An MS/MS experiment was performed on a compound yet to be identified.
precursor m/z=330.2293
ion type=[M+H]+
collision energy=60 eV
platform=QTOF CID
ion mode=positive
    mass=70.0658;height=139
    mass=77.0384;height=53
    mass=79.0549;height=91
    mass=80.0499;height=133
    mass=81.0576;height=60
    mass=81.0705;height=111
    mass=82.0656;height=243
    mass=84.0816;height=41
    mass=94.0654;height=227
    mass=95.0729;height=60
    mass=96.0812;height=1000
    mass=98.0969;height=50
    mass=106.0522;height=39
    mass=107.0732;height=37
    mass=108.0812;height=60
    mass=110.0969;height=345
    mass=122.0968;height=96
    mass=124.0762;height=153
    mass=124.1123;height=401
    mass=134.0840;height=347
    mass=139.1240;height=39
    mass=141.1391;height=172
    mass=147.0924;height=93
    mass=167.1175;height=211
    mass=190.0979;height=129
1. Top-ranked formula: C18H27N5O
2. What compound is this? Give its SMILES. CN1CCC2CCN(C(=O)NCCc3cnc(C4CC4)nc3)C2C1
